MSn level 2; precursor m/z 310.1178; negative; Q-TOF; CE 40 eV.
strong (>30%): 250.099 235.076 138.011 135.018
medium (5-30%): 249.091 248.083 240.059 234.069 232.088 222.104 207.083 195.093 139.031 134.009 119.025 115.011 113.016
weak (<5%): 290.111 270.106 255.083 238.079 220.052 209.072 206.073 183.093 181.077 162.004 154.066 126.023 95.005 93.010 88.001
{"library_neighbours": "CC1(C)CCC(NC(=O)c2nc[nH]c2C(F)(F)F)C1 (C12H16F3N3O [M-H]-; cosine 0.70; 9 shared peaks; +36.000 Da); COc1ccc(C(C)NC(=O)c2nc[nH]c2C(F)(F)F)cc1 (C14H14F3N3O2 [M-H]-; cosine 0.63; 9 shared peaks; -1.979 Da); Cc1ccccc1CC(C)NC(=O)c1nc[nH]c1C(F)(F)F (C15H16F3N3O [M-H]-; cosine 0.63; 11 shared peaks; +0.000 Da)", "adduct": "[M-H]-", "formula": "C15H16F3N3O", "fragments": "270.106 C15H13FN3O-, 250.099 C15H12N3O-, 206.073 C13H8N3-, 138.011 C5HFN3O-, 135.018 C4H2F3N2-, 134.009 C4HF3N2-, 119.025 C6H3N2O-, 115.011 C4HF2N2-", "smiles": "Cc1cccc(C(C)NC(=O)c2nc[nH]c2C(F)(F)F)c1C", "name": "N-[1-(2,3-dimethylphenyl)ethyl]-5-(trifluoromethyl)-1H-imidazole-4-carboxamide"}
